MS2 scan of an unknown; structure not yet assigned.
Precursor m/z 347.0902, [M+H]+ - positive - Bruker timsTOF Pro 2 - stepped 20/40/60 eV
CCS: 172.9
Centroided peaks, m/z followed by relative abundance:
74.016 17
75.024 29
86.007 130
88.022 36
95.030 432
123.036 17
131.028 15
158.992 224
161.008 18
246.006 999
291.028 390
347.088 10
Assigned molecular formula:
C14H19FN2O3S2
What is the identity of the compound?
N-tert-butyl-3-(3-fluorobenzenesulfonyl)-1,3-thiazolidine-4-carboxamide
Predicted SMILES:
CC(C)(C)NC(=O)C1CSCN1S(=O)(=O)c1cccc(F)c1
